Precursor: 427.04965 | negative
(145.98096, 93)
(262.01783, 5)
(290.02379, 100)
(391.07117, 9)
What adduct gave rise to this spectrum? [M+Cl]-
Neutral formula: C16H14ClFN6O3
Ontology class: Azoles / Tetrazoles
Report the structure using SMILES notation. NC(CC(=O)O)Cn1nnc(-c2ccc(Oc3ncc(Cl)cc3F)cc2)n1
Which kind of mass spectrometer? Orbitrap ID-X
Energy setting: stepped or merged NCE 15/20/60
